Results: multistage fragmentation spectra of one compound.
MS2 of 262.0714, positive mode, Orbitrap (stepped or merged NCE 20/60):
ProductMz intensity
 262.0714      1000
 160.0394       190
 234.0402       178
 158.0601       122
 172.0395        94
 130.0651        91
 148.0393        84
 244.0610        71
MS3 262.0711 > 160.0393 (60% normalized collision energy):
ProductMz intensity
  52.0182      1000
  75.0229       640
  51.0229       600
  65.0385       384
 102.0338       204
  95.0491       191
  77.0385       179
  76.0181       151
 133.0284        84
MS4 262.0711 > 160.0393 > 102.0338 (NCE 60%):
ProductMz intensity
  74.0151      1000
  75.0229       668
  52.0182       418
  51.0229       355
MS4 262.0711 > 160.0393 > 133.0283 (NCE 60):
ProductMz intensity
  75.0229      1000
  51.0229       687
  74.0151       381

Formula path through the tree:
C13H12NO5+ -(C4H6O3)-> C9H6NO2+ -(C2H2O2)-> C7H4N+
C13H12NO5+ -(C4H6O3)-> C9H6NO2+ -(CHN)-> C8H5O2+
What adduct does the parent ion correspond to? [M+H]+. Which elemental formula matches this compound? C13H11NO5. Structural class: Organoheterocyclic compounds > Quinolines and derivatives > Quinoline carboxylic acids. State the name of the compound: oxolinic acid. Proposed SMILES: CCn1cc(C(=O)O)c(=O)c2cc3c(cc21)OCO3.
